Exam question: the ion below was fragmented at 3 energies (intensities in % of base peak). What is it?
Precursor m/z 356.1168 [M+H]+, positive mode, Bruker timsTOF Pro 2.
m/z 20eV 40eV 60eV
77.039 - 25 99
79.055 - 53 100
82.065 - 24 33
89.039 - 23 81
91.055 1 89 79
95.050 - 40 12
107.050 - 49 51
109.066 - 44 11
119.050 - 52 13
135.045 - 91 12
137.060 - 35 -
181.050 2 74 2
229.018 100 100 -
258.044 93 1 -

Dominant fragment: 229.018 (C9H9O5S+) at low energy, 79.055 (C6H7+) at high energy.
{"fragments": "258.044 C10H12NO5S+, 229.018 C9H9O5S+, 137.060 C8H9O2+, 135.045 C8H7O2+, 119.050 C8H7O+, 109.066 C7H9O+, 107.050 C7H7O+, 95.050 C6H7O+", "formula": "C16H21NO6S", "smiles": "COc1ccc(CC(=O)O)cc1S(=O)(=O)N1CCC2(CCO2)CC1"}
